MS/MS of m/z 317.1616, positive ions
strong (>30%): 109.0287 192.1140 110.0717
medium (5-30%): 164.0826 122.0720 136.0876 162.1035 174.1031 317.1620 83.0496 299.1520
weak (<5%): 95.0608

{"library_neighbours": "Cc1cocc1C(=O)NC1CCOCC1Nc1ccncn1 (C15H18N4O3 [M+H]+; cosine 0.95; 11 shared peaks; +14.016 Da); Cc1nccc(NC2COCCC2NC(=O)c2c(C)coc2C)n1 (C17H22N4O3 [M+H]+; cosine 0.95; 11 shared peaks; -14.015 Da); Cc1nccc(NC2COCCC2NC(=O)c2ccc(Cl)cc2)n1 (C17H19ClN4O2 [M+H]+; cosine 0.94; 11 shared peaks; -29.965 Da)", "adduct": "[M+H]+", "formula": "C16H20N4O3", "fragments": "192.1140 C10H14N3O+, 174.1031 C10H12N3+, 164.0826 C8H10N3O+, 162.1035 C9H12N3+, 136.0876 C7H10N3+, 122.0720 C6H8N3+, 110.0717 C5H8N3+, 109.0287 C6H5O2+", "smiles": "o1ccc(C(=O)NC2CCOCC2Nc2ccnc(C)n2)c1C", "instrument": "Bruker timsTOF Pro 2", "collision_energy": "40 eV", "ccs": "177.7"}
